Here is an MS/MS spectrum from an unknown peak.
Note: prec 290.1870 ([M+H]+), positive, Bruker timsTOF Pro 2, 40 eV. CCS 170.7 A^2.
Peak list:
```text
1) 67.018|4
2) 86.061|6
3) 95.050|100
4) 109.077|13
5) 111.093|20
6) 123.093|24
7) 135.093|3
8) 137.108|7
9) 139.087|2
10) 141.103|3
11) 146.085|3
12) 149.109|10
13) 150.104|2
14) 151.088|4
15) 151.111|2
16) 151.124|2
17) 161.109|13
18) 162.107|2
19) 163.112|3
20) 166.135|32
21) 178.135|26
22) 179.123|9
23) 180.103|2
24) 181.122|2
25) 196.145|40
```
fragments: 196.145 C10H18N3O+; 178.135 C10H16N3+; 166.135 C9H16N3+; 161.109 C10H13N2+; 123.093 C7H11N2+; 111.093 C6H11N2+; 109.077 C6H9N2+; 95.050 C6H7O+
formula: C16H23N3O2
groups: amide, pyrazole
smiles: Cc1nn(C)c(C)c1C1OCCC1NC(=O)C=C1CCC1
name: 2-cyclobutylidene-N-[(2R,3S)-2-(1,3,5-trimethyl-1H-pyrazol-4-yl)oxolan-3-yl]acetamide
